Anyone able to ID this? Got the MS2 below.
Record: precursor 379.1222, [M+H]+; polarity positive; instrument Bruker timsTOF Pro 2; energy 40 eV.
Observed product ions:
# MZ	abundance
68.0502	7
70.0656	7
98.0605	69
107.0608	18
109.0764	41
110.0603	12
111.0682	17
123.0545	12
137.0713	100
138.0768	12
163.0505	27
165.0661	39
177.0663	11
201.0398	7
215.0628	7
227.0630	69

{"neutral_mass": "378.1140", "precursor_ion": "C17H17F2N4O4+", "formula": "C17H16F2N4O4", "smiles": "c1(C)ncn(Cc2nc(-c3ccc(OC(F)F)c(OC)c3)no2)c(=O)c1C"}
